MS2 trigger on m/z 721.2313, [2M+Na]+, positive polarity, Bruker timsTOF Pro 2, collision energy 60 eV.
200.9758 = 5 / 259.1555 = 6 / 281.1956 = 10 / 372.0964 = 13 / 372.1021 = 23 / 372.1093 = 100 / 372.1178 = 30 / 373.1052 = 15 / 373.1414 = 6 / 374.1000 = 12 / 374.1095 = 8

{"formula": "C15H19N5O3S", "smiles": "COCc1nc(C(=O)N2CCN(c3nccc(OC)n3)CC2)cs1"}
